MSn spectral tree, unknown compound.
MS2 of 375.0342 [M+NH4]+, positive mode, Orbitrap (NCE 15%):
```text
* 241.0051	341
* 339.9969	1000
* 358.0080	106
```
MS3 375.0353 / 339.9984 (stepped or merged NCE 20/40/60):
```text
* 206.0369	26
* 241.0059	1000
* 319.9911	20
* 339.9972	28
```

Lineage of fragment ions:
C12H18Cl2FN2O4S+, minus H5NO gives C12H13Cl2FNO3S+
1. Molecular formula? C12H14Cl2FNO4S
2. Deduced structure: CS(=O)(=O)c1ccc(C(O)C(CF)NC(=O)C(Cl)Cl)cc1
3. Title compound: Florfenicol
